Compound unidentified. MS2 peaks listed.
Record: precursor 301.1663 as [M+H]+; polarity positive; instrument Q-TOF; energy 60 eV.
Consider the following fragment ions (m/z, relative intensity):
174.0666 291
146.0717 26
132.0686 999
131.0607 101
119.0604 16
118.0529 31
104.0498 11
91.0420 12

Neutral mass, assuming [M+H]+: 301.1663 - 1.0073 = 300.1590 Da.
Candidates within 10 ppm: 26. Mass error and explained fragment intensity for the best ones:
C16H20N4O2 +1.3 ppm, 100%
C11H21ClN8 +4.2 ppm, 91%
C14H25N2O3P -4.2 ppm, 93%
C14H19F3N4 +9.5 ppm, 100%
Coverage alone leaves C16H20N4O2 and C14H19F3N4 tied. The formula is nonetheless C16H20N4O2 (+1.3 ppm, RDBE 9).
Formulas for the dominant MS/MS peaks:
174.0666 C9H8N3O+, loss of C7H13NO
132.0686 C8H8N2+, loss of C8H13N2O2
131.0607 C8H7N2+, loss of C8H14N2O2
118.0529 C7H6N2+, loss of C9H15N2O2
Substructure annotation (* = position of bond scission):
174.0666 *C(=O)NCc1ccn2ccnc2c1
132.0686 *Cc1ccn2ccnc2c1
131.0607 *Cc1ccn2ccnc2c1
118.0529 *c1ccn2ccnc2c1
Spectrum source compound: O=C(NCc1ccn2ccnc2c1)N1CCOCC1C1CC1, C16H20N4O2.
